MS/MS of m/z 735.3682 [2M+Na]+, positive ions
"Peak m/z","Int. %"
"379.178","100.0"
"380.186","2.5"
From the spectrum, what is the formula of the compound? C16H28N4O3S
Instrument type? Bruker timsTOF Pro 2
Collision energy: 40 eV
CCS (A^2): 266.5
